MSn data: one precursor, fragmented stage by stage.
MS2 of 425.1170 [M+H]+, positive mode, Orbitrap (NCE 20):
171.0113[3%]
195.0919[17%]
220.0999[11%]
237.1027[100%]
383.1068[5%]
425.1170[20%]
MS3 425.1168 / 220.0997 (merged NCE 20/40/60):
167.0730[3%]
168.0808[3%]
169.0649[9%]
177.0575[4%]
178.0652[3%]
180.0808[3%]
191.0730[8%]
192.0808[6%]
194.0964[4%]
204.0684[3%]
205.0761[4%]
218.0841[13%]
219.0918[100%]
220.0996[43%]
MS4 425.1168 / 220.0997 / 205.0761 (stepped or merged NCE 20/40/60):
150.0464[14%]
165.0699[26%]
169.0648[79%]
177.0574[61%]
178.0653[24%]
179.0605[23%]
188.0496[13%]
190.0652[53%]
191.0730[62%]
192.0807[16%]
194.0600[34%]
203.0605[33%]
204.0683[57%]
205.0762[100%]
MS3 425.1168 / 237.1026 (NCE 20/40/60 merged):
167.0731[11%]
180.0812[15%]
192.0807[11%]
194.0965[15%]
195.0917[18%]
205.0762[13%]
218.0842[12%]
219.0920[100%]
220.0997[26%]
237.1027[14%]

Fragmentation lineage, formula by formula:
C22H21N2O5S+, minus C7H8O4S gives C15H13N2O+
FORMULA: C22H20N2O5S
SMILES: [O-][n+]1ccc(C=Cc2ccccc2N(C(C)=O)S(=O)(=O)c2ccc(OC)cc2)cc1
